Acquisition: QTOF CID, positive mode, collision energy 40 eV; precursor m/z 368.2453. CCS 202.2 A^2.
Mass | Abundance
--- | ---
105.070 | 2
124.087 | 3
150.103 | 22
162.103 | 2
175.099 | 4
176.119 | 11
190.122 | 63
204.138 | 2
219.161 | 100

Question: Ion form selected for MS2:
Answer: [M+H]+
Question: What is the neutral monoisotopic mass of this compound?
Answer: 367.2372
Question: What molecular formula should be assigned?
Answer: C21H29N5O
Question: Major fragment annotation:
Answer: 219.161 C12H19N4+; 190.122 C12H16NO+; 176.119 C10H14N3+; 175.099 C9H11N4+; 150.103 C8H12N3+
Question: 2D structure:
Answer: Cc1ccccc1CNC(=O)C(C)N1CCN(c2cc(C3CC3)n[nH]2)CC1
